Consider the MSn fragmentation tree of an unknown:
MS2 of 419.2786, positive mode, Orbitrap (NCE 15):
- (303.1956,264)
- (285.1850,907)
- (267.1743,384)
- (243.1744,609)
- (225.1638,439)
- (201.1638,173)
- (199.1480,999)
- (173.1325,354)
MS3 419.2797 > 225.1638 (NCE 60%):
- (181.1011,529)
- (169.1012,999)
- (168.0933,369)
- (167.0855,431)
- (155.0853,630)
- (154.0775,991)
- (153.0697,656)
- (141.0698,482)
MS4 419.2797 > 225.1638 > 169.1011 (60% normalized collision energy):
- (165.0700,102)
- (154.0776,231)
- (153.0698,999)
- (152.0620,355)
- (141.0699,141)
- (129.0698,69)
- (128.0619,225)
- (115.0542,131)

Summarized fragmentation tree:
C25H39O5+ -(C8H18O5)-> C17H21+ -(C4H8)-> C13H13+
ADDUCT	[M+H]+
FORMULA	C25H38O5
SMILES	CCC(C)(C)C(=O)OC1CC(C)C=C2C=CC(C)C(CCC3CC(O)CC(=O)O3)C21
NAME	simvastatin
REPORTED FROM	Neosartorya udagawae, Aspergillus udagawae
